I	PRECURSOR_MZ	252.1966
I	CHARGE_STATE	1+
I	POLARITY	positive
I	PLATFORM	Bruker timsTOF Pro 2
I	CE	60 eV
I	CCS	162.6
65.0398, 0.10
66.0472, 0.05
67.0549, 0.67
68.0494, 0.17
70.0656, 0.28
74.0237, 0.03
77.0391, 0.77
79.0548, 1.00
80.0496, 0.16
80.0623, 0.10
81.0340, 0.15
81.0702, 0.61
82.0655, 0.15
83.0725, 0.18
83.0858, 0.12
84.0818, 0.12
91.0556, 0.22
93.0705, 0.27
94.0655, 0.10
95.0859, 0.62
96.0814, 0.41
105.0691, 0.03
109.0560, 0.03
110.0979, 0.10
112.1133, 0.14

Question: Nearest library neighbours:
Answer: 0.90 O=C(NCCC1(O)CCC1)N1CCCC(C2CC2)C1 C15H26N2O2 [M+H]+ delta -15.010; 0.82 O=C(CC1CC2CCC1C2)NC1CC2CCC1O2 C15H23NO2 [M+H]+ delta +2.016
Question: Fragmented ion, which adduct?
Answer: [M+H]+
Question: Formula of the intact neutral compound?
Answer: C15H25NO2
Question: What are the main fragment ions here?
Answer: 96.0814 C6H10N+; 95.0859 C7H11+; 93.0705 C7H9+; 81.0702 C6H9+; 79.0548 C6H7+; 77.0391 C6H5+; 70.0656 C4H8N+; 67.0549 C5H7+
Question: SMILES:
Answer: CC(O)C1CCN(C(=O)CC2=CCCCC2)CC1
